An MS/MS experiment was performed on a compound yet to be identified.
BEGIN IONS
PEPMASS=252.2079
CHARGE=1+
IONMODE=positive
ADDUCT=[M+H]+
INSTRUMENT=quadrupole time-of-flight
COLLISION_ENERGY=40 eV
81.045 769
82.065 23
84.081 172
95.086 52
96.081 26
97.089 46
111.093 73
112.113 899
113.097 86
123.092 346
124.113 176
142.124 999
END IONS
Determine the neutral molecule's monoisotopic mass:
251.1998
What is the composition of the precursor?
C14H26N3O+
Give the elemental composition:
C14H25N3O
Structure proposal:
CC(C)n1ccnc1CN1CCCC1C(C)(C)O
Name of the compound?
2-(1-{[1-(propan-2-yl)-1H-imidazol-2-yl]methyl}pyrrolidin-2-yl)propan-2-ol
